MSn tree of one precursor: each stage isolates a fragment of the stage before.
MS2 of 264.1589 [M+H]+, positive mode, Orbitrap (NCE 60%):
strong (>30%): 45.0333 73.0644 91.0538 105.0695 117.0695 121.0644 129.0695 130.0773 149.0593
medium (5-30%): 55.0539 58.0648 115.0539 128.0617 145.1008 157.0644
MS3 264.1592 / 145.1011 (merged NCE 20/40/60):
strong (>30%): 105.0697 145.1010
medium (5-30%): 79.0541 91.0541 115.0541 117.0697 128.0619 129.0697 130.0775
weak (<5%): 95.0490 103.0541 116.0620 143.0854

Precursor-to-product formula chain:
C15H22NO3+, minus C4H9NO3 gives C11H13+
Q: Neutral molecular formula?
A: C15H21NO3
Q: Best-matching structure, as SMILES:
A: CCOC1CCNC(c2ccc(C(=O)OC)cc2)C1
